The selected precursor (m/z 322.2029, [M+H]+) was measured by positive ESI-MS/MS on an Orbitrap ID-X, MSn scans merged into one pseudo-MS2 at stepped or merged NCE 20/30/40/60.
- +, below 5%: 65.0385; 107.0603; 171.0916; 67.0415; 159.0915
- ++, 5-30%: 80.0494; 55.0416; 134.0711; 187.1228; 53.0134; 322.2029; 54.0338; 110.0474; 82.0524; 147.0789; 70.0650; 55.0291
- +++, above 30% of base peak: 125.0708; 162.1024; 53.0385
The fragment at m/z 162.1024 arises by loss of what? C10H12N2. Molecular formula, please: C19H23N5. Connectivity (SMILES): CCc1cnc(N2CC(n3c(C(C)C)nc4ccccc43)C2)nc1.
